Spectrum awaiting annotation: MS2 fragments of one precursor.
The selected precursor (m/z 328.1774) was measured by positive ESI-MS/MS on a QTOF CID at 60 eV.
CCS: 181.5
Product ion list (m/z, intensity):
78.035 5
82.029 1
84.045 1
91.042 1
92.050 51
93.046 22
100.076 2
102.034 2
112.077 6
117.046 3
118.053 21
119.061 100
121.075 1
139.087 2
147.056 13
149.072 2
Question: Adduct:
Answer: [M+H]+
Question: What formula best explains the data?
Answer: C17H21N5O2
Question: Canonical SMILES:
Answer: Cc1nnc(C2CCCN(C(=O)c3cnc(C4CC4)nc3)C2C)o1
